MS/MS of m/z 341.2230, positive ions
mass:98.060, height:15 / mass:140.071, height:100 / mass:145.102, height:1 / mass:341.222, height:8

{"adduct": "[M+H]+", "formula": "C21H28N2O2", "fragments": "140.071 C7H10NO2+; 98.060 C5H8NO+", "smiles": "Cc1ccccc1C1CC(N(C(=O)CCN2CCCC2=O)C2CC2)C1", "instrument": "Bruker timsTOF Pro 2", "collision_energy": "20 eV", "ccs": "191.8"}
